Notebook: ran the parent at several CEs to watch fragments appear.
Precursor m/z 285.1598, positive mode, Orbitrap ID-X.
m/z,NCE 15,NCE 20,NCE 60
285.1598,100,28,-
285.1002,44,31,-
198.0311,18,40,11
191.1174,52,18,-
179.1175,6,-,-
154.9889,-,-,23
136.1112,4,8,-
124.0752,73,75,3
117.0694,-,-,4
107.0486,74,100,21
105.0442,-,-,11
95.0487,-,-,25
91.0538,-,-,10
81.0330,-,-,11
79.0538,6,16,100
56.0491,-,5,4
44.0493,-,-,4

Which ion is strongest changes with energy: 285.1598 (C17H21N2O2+) at the low end, 79.0538 (C6H7+) at the high end.
- Which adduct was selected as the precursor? [M+H-H2O]+
- Assign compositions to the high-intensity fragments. 191.1174 C11H15N2O+, 124.0752 C7H10NO+, 107.0486 C7H7O+, 105.0442 C6H5N2+, 95.0487 C6H7O+, 91.0538 C7H7+, 81.0330 C5H5O+, 79.0538 C6H7+
- Molecular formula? C17H22N2O3
- Which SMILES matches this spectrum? O=C(NCCCc1ccccc1)NCCC(O)c1ccoc1
